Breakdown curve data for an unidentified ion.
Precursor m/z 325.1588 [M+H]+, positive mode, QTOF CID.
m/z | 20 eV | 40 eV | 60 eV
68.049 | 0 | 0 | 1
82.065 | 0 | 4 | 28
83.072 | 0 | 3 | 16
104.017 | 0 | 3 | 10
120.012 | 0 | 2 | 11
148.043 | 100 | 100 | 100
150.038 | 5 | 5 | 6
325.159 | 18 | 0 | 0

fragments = 148.043 C5H10NO2S+, 120.012 C3H6NO2S+, 83.072 C5H9N+, 82.065 C5H8N+
formula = C16H24N2O3S
smiles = CCCCc1ccc(NC(=O)CN2CCS(=O)(=O)CC2)cc1
